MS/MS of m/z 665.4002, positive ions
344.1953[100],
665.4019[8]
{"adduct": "[2M+Na]+", "formula": "C17H27N3O3", "precursor_ion": "C34H54N6NaO6+", "instrument": "Bruker timsTOF Pro 2", "collision_energy": "20 eV", "ccs": "283.4"}
